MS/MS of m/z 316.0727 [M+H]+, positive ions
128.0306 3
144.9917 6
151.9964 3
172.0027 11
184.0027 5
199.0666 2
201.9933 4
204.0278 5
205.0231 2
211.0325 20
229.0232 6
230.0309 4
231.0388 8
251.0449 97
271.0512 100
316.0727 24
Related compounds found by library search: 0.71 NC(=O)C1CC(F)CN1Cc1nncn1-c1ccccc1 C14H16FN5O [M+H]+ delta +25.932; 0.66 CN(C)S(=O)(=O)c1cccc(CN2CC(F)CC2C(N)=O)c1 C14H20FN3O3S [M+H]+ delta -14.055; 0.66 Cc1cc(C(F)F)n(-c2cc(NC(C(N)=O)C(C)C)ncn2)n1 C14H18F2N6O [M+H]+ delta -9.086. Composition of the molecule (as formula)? C13H12F3N3OS. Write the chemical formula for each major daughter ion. 271.0512 C12H10F3N2S+; 251.0449 C12H9F2N2S+; 211.0325 C12H7N2S+. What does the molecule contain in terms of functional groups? amide; benzene ring; pyrrolidine; thiazole; trifluoromethyl. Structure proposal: NC(=O)C1CCCN1c1nc2c(C(F)(F)F)cccc2s1. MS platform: Orbitrap ID-X, MSn scans merged into one pseudo-MS2. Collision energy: merged NCE 20/30/40/60.
